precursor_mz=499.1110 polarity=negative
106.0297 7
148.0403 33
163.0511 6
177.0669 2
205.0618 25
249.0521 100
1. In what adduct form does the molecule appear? [2M-H]-
2. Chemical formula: C11H10N2O5
3. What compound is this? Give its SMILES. O=C(O)CNC(=O)c1ccc2c(c1)NC(=O)CO2
4. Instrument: Bruker timsTOF Pro 2
5. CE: stepped 20/40/60 eV
6. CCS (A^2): 214.9
